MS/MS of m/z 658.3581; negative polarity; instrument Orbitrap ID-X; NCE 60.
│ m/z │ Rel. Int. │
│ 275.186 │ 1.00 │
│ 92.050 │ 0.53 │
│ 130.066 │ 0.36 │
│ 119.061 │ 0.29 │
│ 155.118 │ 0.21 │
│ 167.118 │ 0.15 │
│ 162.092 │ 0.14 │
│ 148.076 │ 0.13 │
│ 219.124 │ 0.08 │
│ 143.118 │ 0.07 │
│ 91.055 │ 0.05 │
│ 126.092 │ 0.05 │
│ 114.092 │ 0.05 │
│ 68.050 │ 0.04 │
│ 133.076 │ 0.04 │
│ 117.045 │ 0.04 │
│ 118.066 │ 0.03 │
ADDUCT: [M+HCOO]-
FORMULA: C36H47N5O4
FRAGMENTS: 130.066 C9H8N-; 119.061 C7H7N2-; 92.050 C6H6N-
CLASS: Organic acids and derivatives > Carboxylic acids and derivatives > Amino acids, peptides, and analogues
SMILES: CC(C)(C)NC(=O)C1CN(Cc2cccnc2)CCN1CC(O)CC(Cc1ccccc1)C(=O)NC1c2ccccc2CC1O
NAME: indinavir
